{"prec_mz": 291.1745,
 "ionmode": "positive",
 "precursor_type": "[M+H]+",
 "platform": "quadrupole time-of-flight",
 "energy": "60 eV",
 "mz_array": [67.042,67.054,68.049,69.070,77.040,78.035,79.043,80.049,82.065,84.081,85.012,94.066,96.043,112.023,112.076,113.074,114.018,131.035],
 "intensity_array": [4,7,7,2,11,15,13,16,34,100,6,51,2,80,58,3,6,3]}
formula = C13H26N2O3S
smiles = CC(C)C(C)(C)CS(=O)(=O)N1CCC(C(N)=O)CC1
name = 1-(2,2,3-trimethylbutanesulfonyl)piperidine-4-carboxamide
